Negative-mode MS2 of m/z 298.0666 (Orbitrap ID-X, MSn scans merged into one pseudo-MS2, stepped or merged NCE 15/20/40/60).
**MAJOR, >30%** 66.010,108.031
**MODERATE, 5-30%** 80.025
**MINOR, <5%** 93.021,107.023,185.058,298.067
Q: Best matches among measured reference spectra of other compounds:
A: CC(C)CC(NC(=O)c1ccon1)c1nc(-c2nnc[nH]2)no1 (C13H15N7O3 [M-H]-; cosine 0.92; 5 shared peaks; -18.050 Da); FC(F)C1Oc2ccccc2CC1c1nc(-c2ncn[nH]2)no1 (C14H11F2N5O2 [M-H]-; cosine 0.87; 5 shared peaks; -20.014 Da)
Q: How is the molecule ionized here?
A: [M-H]-
Q: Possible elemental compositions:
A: C10H8F3N7O (-1.2 ppm), C23H9N (+1.3 ppm), C7H18ClN7S2 (-5.0 ppm); 24 CHNOPSFCl formulas within 5 ppm
Q: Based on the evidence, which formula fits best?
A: C10H8F3N7O
Q: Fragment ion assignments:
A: 108.031 C3H2N5-, 66.010 C2N3-
Q: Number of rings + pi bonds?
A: 9
Q: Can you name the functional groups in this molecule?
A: pyrazole; trifluoromethyl
Q: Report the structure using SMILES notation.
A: FC(F)(F)Cn1ccc(Cc2nc(-c3ncn[nH]3)no2)n1
